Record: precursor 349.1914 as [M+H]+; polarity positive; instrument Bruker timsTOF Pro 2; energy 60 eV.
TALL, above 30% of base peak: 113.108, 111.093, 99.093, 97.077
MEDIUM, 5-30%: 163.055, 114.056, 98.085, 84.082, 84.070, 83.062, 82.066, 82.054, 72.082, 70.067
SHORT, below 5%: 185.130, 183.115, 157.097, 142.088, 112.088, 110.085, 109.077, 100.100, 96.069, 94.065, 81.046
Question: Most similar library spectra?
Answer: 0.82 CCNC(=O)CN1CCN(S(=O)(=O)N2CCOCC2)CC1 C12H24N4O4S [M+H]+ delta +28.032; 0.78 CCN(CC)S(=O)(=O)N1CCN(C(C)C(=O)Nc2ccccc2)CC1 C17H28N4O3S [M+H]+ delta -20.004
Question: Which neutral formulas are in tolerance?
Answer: C15H29F4O2P (0.0 ppm), C14H28N4O4S (+2.9 ppm), C12H25FN8OS (-4.3 ppm), C18H20N8 (+8.7 ppm); 41 CHNOPSFCl formulas within 10 ppm
Question: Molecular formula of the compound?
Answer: C14H28N4O4S
Question: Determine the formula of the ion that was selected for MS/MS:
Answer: C14H29N4O4S+
Question: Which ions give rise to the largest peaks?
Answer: 113.108 C6H13N2+, 99.093 C5H11N2+, 97.077 C5H9N2+
Question: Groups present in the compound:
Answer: ester; tertiary amine; sulfonamide; piperazine
Question: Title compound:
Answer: ethyl 2-{4-[(4-methylpiperazin-1-yl)sulfonyl]piperazin-1-yl}propanoate
Question: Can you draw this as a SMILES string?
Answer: CCOC(=O)C(C)N1CCN(S(=O)(=O)N2CCN(C)CC2)CC1
